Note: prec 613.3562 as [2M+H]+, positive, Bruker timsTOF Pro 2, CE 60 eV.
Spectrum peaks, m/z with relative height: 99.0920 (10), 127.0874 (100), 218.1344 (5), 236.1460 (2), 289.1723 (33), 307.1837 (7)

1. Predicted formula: C17H23FN2O2
2. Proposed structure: C1CN(C2CCN(C)C2=O)CCC1(O)Cc1cccc(F)c1
3. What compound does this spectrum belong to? 3-{4-[(3-fluorophenyl)methyl]-4-hydroxypiperidin-1-yl}-1-methylpyrrolidin-2-one
